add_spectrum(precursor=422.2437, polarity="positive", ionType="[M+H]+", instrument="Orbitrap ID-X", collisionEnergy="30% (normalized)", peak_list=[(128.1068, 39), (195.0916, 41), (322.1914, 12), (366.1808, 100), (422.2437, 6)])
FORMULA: C25H31N3O3
SMILES: CC(C)(C)OC(=O)N1CCC(C(CO)n2c(-c3ccccc3)nc3ccccc32)CC1
